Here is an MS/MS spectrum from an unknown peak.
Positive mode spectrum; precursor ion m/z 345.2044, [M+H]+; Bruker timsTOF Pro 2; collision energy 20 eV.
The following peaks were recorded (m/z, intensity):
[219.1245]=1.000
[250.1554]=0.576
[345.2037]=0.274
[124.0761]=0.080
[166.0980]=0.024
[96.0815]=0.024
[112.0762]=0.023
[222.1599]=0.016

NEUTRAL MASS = 344.1961
PRECURSOR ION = C17H25N6O2+
FRAGMENTS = 250.1554 C13H20N3O2+; 219.1245 C11H15N4O+; 124.0761 C7H10NO+
FORMULA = C17H24N6O2
RDBE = 9
GROUPS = amide; tertiary amine; piperidine; pyrimidine
SMILES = n1cccnc1NC(=O)C1CCN(Cc2noc(CCCC)n2)CC1
